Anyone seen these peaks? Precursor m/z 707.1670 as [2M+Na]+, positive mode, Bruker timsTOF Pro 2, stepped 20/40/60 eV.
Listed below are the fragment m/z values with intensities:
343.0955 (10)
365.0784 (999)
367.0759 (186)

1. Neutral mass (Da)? 342.0884
2. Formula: C17H15ClN4O2
3. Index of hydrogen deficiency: 12
